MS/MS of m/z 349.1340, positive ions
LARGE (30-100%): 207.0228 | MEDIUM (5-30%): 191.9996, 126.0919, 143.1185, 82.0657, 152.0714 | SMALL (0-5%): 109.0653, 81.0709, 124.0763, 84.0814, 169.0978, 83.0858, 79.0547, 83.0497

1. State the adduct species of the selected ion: [M+H]+
2. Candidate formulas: C18H21ClF4 (-0.2 ppm), C14H27Cl2FO4 (-0.9 ppm), C8H22ClFN8O2S (+2.4 ppm), C16H20N4O3S (+3.2 ppm); 86 CHNOPSFCl formulas within 10 ppm
3. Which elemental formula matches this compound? C16H20N4O3S
4. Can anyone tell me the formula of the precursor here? C16H21N4O3S+
5. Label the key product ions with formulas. 207.0228 C9H7N2O2S+, 191.9996 C8H4N2O2S+, 143.1185 C7H15N2O+, 126.0919 C7H12NO+, 82.0657 C5H8N+
6. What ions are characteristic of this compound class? 84.0814 = tetrahydropyridinium (piperidine type)
7. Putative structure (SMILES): COc1cccc2sc(NC(=O)N3CCC(CC(N)=O)CC3)nc12
8. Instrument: Bruker timsTOF Pro 2
9. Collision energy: 40 eV
10. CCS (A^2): 182.1
